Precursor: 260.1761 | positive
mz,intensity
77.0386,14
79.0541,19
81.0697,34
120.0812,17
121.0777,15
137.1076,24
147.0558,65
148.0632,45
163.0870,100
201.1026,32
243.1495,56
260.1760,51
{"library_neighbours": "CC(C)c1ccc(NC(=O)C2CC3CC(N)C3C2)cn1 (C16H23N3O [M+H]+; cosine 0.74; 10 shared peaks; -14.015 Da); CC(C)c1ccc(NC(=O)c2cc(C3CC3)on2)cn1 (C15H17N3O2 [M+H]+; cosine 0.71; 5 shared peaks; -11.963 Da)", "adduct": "[M+H]+", "neutral_mass": "259.1685", "formula": "C15H21N3O", "precursor_ion": "C15H22N3O+", "fragments": "243.1495 C15H19N2O+, 201.1026 C12H13N2O+, 163.0870 C9H11N2O+, 148.0632 C8H8N2O+, 147.0558 C8H7N2O+, 137.1076 C8H13N2+, 81.0697 C6H9+, 79.0541 C6H7+", "smiles": "NC1CC(C(=O)Nc2ccc(C(C)C)nc2)C2CC12", "instrument": "Bruker timsTOF Pro 2", "collision_energy": "20/40/60 eV combined", "ccs": "165.5"}
